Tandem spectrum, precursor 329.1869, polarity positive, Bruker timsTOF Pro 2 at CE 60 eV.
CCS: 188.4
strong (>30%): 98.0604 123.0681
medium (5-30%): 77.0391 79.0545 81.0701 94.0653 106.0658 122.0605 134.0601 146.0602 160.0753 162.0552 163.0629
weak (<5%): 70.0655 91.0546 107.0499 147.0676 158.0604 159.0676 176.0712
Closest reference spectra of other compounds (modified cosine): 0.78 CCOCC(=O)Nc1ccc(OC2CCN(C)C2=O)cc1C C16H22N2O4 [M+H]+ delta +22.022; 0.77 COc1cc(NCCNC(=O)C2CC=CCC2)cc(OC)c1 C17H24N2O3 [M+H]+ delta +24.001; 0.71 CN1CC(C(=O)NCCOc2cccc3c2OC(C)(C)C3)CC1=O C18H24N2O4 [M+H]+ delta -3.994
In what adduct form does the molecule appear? [M+H]+
Mass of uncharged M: 328.1787
Which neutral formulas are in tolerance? C9H25FN8O2S (-2.7 ppm), C19H24N2O3 (+2.8 ppm), C13H26F2N2O5 (-4.1 ppm), C14H24F4N2O2 (+6.8 ppm); 37 CHNOPSFCl formulas within 10 ppm
What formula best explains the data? C19H24N2O3
Major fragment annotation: 123.0681 C7H9NO+; 122.0605 C7H8NO+; 98.0604 C5H8NO+
Signature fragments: 77.0391 = phenyl
Structure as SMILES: C1CC1C1CC1C(=O)Nc1ccc(OC2CCN(C)C2=O)cc1C
